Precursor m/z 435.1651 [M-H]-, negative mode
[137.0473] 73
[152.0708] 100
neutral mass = 436.1722
candidate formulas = C21H23F3N4O3 (+0.3 ppm), C14H32N2O11S (-0.7 ppm), C18H24F4N4O4 (-2.3 ppm), C17H25N8O4P (-2.9 ppm), C16H34Cl2N2O7 (-4.4 ppm); 100 CHNOPSFCl formulas within 5 ppm
formula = C21H23F3N4O3
groups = methoxy, urea, benzene ring, pyridine, pyrrolidine, trifluoromethyl
smiles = COc1cccc(NC(=O)N2CCC3CN(c4ccc(C(F)(F)F)cn4)CC32)c1OC
name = N-(2,3-dimethoxyphenyl)-5-[5-(trifluoromethyl)pyridin-2-yl]-octahydropyrrolo[3,4-b]pyrrole-1-carboxamide
instrument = Orbitrap ID-X
collision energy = 30% (normalized)
